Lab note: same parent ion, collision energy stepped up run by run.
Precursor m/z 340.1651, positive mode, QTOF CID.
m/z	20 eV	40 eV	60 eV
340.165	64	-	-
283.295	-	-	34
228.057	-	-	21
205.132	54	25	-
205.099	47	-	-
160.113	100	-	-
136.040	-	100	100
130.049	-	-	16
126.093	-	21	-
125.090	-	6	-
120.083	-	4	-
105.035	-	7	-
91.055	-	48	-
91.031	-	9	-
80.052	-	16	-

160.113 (C11H14N+) rules the low-energy spectrum, and 136.040 (C7H6NO2+) rules the high-energy one.
ADDUCT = [M+H]+
FRAGMENTS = 205.132 C12H17N2O+, 205.099 C11H13N2O2+, 160.113 C11H14N+, 136.040 C7H6NO2+, 91.055 C7H7+
FORMULA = C19H21N3O3
SMILES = Cc1ccnc(O)c1C(=O)NC1CCCN(Cc2ccccc2)C1=O
